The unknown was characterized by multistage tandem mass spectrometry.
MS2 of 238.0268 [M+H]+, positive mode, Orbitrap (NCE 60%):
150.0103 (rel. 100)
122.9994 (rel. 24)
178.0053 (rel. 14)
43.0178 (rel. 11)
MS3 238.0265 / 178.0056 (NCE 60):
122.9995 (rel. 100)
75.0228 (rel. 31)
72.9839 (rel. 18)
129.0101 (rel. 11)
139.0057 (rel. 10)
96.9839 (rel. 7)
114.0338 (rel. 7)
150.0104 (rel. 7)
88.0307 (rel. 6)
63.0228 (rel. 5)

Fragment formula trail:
C11H9ClNO3+, minus C2H4O2 gives C9H5ClNO+
Q: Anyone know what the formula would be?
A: C11H8ClNO3
Q: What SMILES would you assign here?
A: Cc1oc(-c2ccc(Cl)cc2)nc1C(=O)O
